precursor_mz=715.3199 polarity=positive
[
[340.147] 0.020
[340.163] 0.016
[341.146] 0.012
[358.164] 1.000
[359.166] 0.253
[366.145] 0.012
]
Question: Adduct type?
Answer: [2M+H]+
Question: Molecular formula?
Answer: C18H22F3NO3
Question: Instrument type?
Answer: Bruker timsTOF Pro 2
Question: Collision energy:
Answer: 20 eV
Question: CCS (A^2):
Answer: 255.6
